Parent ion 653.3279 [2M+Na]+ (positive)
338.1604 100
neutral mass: 315.1695
formula: C16H21N5O2
smiles: Cc1cc(C(=O)N2CCCC2c2nnc3n2CCCCC3)on1
instrument: Bruker timsTOF Pro 2
collision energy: 20/40/60 eV combined
ccs: 247.5
